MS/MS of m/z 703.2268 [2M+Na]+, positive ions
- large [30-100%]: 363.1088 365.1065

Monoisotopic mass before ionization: 340.1190. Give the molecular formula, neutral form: C16H21ClN2O4. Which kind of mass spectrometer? Bruker timsTOF Pro 2. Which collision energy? stepped 20/40/60 eV. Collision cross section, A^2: 246.8.
